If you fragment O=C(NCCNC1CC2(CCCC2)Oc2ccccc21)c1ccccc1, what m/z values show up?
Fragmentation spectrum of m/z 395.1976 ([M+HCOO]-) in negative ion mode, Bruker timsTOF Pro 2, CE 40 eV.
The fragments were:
163.0873|1000
120.0461|173
161.0727|159
146.0576|91
187.1112|22
267.1227|22
CCS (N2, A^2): 197.7
